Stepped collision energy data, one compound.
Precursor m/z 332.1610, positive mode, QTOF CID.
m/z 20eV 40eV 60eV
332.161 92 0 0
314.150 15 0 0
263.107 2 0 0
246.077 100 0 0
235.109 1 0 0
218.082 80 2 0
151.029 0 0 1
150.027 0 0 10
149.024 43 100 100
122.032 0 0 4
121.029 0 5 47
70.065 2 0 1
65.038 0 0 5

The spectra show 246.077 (C13H12NO4+) as the strongest signal at low energy, with 149.024 (C8H5O3+) taking its place at high energy.
Which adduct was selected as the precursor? [M+H]+. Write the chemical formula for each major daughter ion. 314.150 C17H20N3O3+, 246.077 C13H12NO4+, 218.082 C12H12NO3+, 149.024 C8H5O3+, 121.029 C7H5O2+. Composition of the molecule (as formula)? C17H21N3O4. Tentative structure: C1(C(=O)NC2CCNC2)CCCN1C(=O)c1ccc2c(c1)OCO2.
